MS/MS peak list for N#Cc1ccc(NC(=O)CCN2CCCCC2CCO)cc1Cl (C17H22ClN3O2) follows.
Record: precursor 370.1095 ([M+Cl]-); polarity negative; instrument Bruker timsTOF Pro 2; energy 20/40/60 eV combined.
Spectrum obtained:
334.136 49
191.002 3
151.006 100
115.030 21
